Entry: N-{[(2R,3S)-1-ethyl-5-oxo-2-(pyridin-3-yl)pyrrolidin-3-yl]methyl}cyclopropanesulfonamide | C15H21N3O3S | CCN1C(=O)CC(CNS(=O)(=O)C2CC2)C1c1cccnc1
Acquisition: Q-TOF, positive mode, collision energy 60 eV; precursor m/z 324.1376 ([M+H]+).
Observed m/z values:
mz_array: [196.100, 195.092, 189.102, 146.060, 133.078, 132.081, 130.065, 128.049, 124.076, 120.081, 118.065, 117.058, 112.076, 105.001, 103.054, 96.044, 93.057, 92.050, 91.055, 80.050]
intensity_array: [6, 5, 7, 17, 5, 9, 20, 4, 5, 17, 100, 31, 4, 4, 4, 5, 5, 4, 18, 21]
Collision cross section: 175.5
